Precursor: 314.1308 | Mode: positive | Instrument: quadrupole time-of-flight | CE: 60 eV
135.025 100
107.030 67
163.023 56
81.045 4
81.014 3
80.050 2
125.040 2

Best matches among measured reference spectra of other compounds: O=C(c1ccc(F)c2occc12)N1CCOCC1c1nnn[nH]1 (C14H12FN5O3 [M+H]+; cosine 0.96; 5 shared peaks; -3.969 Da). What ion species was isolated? [M+H]+. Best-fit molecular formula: C17H16FN3O2. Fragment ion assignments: 135.025 C8H4FO+, 107.030 C7H4F+, 81.045 C4H5N2+. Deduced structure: O=C(c1ccc(F)c2occc12)N1CCCCC1c1cn[nH]c1.
